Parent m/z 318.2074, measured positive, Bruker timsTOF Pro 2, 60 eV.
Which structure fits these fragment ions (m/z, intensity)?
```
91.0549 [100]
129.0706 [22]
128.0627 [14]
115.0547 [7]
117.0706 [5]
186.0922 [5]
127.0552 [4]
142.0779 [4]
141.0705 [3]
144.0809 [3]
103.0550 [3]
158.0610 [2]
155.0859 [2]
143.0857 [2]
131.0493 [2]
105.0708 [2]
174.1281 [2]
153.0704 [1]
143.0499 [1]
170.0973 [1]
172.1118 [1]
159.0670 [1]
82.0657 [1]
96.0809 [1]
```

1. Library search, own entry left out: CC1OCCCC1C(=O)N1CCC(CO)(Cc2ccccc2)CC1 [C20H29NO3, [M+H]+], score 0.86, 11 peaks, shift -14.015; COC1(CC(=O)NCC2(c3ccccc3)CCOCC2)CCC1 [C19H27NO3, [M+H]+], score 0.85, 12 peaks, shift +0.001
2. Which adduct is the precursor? [M+H]+
3. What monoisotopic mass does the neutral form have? 317.1991
4. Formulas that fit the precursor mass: C19H27NO3 (+3.2 ppm), C17H29F2NS (+3.9 ppm), C14H28ClN5O (+5.9 ppm), C14H25F2N5O (-8.2 ppm); 12 CHNOPSFCl formulas within 10 ppm
5. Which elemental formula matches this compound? C19H27NO3
6. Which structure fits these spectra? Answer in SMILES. COC1(CC(=O)N2CCCC(CO)(c3ccccc3)C2)CCC1
